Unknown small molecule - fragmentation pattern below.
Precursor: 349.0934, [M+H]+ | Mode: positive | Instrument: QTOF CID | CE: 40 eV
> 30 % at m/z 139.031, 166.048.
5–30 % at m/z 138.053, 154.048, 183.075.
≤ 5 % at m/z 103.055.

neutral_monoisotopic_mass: 348.0852. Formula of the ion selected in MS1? C15H17ClF3N2O2+. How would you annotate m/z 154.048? C5H7F3NO+. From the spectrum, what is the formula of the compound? C15H16ClF3N2O2. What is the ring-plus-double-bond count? 7. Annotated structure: Cc1cccc(CC(=O)N2CC(C(N)=O)C(C(F)(F)F)C2)c1Cl.
